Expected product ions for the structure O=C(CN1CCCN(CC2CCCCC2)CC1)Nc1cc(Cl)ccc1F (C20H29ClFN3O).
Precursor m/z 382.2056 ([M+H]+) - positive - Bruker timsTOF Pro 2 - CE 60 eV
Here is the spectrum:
70.065 [31]
72.081 [51]
84.081 [38]
97.101 [31]
111.092 [25]
140.144 [38]
158.017 [100]
CCS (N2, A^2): 190.8
